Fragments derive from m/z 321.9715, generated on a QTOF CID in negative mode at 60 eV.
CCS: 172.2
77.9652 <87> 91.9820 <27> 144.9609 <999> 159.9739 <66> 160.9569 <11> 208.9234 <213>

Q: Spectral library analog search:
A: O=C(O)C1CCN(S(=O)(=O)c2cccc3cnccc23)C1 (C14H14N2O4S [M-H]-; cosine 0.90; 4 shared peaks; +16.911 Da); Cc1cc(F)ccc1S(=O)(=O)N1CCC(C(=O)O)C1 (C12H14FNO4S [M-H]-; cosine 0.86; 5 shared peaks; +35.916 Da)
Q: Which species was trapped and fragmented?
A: [M-H]-
Q: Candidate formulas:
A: C8H5ClF2N5O3P (+0.4 ppm), C11H11Cl2NO4S (+0.6 ppm), C10H3ClFN7OS (-1.4 ppm), C9H8F2N3O2PS2 (+7.5 ppm); 76 CHNOPSFCl formulas within 10 ppm
Q: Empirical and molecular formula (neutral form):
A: C11H11Cl2NO4S
Q: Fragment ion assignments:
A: 208.9234 C6H3Cl2O2S-, 144.9609 C4HO4S-, 77.9652 NO2S-
Q: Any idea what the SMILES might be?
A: O=C(O)C1CCN(S(=O)(=O)c2cc(Cl)cc(Cl)c2)C1
Q: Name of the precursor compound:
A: 1-(3,5-dichlorobenzenesulfonyl)pyrrolidine-3-carboxylic acid
